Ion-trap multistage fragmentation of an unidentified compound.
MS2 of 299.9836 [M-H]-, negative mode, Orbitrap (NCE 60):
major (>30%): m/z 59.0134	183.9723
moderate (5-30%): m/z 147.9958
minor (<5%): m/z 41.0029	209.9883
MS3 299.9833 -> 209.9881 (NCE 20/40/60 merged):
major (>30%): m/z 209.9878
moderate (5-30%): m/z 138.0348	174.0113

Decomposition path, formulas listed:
C12H8Cl2NO4- -(C2H2O4)-> C10H6Cl2N-
{"formula": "C12H9Cl2NO4", "class": "Organoheterocyclic compounds > Indoles and derivatives > Indolecarboxylic acids and derivatives", "smiles": "O=C(O)CCc1c(C(=O)O)[nH]c2cc(Cl)cc(Cl)c12"}
